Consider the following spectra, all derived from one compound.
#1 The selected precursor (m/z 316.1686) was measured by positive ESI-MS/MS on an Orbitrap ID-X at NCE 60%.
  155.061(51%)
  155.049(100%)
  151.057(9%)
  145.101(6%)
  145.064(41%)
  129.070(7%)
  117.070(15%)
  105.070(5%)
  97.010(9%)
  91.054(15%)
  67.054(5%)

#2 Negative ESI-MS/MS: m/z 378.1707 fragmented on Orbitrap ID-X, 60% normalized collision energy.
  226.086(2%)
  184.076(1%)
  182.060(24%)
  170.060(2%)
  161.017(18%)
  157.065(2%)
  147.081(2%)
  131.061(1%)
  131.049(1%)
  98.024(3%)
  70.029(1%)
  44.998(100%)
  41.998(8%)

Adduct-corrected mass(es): 333.1719 from 316.1686 as [M+H-H2O]+, 333.1725 from 378.1707 as [M+HCOO]-.
1. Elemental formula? C22H23NO2
2. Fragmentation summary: from the [M+H-H2O]+ precursor, 155.049 C11H7O+; 145.064 C10H9O+; 129.070 C10H9+; 117.070 C9H9+; 91.054 C7H7+
3. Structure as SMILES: CC(O)(CCc1ccccc1)CNC(=O)c1cccc2ccccc12
